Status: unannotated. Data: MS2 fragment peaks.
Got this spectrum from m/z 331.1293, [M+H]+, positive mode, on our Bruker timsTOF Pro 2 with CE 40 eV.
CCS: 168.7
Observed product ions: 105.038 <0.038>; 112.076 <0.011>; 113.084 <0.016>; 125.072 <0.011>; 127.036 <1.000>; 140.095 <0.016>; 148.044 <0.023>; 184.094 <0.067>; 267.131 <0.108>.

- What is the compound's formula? C15H20F2N2O2S
- What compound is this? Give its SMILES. CC(CS(C)=O)NC(=O)N(Cc1c(F)cccc1F)C1CC1
